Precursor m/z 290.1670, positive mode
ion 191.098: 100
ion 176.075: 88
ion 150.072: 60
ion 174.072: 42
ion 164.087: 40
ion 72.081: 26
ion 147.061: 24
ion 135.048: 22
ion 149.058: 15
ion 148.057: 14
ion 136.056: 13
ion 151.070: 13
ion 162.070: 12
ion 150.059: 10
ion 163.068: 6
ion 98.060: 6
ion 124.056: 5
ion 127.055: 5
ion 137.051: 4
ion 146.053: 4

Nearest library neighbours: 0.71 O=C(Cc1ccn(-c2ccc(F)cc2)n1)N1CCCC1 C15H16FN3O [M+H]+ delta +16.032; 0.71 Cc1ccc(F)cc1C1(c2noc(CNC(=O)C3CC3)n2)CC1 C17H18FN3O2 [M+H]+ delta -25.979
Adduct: [M+H]+
State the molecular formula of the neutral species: C16H20FN3O
Assign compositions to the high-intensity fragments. 191.098 C11H12FN2+, 176.075 C10H9FN2+, 174.072 C11H9FN+, 164.087 C10H11FN+, 72.081 C4H10N+
Are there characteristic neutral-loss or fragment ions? 72.081 = valine immonium
Connectivity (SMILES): c1(NC(C(=O)N2CCCC2)C(C)C)ccc(F)cc1C#N
Which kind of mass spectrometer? Bruker timsTOF Pro 2
Collision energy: 40 eV
CCS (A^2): 163.1
